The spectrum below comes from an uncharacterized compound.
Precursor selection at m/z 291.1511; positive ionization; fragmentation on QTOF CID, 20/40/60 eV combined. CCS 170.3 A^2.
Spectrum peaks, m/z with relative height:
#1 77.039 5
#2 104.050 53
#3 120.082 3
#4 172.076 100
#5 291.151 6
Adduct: [M+H]+
Formula: C16H19FN2O2
Smiles: Cc1oc(-c2ccccc2)nc1CN1CC(F)CC1CO
